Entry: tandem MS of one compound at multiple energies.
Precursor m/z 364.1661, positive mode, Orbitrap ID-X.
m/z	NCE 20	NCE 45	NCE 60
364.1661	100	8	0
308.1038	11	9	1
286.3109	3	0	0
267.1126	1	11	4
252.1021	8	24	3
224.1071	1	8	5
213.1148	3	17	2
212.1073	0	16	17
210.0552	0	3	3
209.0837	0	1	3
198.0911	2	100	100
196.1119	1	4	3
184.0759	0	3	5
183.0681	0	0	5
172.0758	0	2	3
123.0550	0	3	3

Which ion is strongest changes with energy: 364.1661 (C21H22N3O3+) at the low end, 198.0911 (C13H12NO+) at the high end.
{"adduct": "[M+H]+", "formula": "C21H21N3O3", "name": "Austamide", "smiles": "CC1(C)C=CN2C(=O)C3=CCCN3C(=O)C2CC12Nc1ccccc1C2=O", "main_family": "Trichocomaceae"}
